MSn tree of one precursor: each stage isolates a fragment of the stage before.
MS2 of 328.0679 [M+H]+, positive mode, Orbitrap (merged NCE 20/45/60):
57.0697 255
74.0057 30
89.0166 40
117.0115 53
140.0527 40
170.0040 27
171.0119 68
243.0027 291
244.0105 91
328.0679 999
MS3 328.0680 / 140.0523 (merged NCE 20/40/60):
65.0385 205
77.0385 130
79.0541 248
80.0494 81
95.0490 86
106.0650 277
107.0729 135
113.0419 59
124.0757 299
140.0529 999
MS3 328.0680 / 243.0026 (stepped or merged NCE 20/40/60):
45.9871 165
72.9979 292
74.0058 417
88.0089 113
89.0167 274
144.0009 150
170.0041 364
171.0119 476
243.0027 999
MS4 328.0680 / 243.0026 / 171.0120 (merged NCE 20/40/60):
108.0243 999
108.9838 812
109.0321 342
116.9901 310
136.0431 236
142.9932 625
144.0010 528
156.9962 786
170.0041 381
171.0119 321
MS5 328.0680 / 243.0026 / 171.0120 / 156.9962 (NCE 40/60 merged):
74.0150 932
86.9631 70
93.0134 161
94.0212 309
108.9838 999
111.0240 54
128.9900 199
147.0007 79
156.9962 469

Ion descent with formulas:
C14H16ClFN3OS+, minus C7H6ClFN2O gives C7H10NS+
Which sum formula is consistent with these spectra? C14H15ClFN3OS. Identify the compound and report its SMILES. CC(C)(C)C(=O)c1sc(Nc2ccc(F)c(Cl)c2)nc1N.
